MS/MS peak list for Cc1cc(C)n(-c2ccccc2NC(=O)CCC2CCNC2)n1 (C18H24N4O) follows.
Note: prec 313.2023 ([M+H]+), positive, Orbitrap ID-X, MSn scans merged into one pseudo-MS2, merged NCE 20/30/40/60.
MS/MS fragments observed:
82.065 70 C5H8N+
126.091 33 C7H12NO+
132.068 14
133.076 18
146.084 11
171.092 19 C11H11N2+
188.118 100 C11H14N3+
313.203 15 C18H25N4O+
